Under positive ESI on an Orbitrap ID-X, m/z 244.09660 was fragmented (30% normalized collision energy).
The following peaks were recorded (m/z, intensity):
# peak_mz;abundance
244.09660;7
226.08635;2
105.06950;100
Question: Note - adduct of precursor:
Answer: [M+H]+
Question: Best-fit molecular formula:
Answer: C14H13NO3
Question: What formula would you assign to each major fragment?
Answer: 105.06950 C8H9+
Question: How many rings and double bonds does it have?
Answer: 9
Question: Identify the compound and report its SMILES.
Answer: C(=O)(O)c1cccn(Cc2cccc(C)c2)c1=O
